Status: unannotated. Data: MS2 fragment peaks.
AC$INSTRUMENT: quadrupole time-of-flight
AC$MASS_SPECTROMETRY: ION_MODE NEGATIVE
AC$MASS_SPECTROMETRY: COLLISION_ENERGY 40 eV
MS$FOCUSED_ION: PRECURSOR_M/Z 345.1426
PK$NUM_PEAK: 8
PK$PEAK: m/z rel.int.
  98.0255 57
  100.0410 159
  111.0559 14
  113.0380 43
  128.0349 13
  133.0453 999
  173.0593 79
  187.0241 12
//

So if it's [M-H]-, the molecule itself is 345.1426 + 1.0073 = 346.1499 Da.
Only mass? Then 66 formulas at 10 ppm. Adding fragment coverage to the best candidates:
C16H21F3N2O3 -1.6 ppm, 99%
C19H20F2N2O2 +1.7 ppm, 99%
C11H19FN8O4 -4.2 ppm, 99%
C15H27N2O3PS +5.4 ppm, 99%
C12H17F3N8O +6.2 ppm, 95%
Although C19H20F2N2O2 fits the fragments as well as C16H21F3N2O3 does, the formula is C16H21F3N2O3 (-1.6 ppm, RDBE 6).
Interpreting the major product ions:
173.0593 C9H8F3-, loss of C7H12N2O3
133.0453 C9H6F-, loss of C7H14F2N2O3
100.0410 C4H6NO2-, loss of C12H14F3NO
Proposed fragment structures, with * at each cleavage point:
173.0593 *C(C)c1ccccc1C(F)(F)F
100.0410 *NC1COCC1O
Answer: 3-(4-hydroxyoxolan-3-yl)-1-{3-[2-(trifluoromethyl)phenyl]butan-2-yl}urea; C16H21F3N2O3; FC(F)(F)c1ccccc1C(C)C(C)NC(=O)NC1COCC1O
